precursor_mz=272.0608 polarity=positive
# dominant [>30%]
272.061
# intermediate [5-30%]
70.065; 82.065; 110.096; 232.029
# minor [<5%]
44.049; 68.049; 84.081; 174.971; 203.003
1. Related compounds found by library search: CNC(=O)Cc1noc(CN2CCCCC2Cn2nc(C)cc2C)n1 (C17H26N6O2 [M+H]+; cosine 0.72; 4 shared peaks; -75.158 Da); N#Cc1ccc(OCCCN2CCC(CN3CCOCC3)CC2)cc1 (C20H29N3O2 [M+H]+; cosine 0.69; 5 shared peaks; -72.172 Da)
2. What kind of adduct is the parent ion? [M+H]+
3. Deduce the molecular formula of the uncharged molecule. C13H15Cl2NO
4. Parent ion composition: C13H16Cl2NO+
5. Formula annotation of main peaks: 110.096 C7H12N+, 82.065 C5H8N+, 70.065 C4H8N+
6. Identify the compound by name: Clorgiline
7. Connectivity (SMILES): C#CCN(C)CCCOc1ccc(Cl)cc1Cl
8. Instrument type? Orbitrap ID-X
9. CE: NCE 20
